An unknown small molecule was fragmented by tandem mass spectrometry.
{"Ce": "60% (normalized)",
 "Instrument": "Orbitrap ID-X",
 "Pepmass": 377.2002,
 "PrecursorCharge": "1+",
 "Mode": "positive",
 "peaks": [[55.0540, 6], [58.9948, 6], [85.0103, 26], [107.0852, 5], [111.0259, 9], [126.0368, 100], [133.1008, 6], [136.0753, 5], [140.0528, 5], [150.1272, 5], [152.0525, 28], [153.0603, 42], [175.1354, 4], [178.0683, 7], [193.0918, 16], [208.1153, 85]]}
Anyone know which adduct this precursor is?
[M+H]+
Monoisotopic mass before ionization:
376.1933
Precursor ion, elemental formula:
C19H29N4O2S+
Identify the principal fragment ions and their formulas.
208.1153 C12H18NS+, 193.0918 C11H15NS+, 153.0603 C8H11NS+, 152.0525 C8H10NS+, 126.0368 C6H8NS+
Ion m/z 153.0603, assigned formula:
C8H11NS+
Lost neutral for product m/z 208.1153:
C7H11N3O2
Molecular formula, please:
C19H28N4O2S
How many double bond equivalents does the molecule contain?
8
Present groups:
alcohol; thiazole
In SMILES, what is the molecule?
CC1(C)Cc2nc(Cn3cc(C4(O)CCOCC4)nn3)sc2C(C)(C)C1
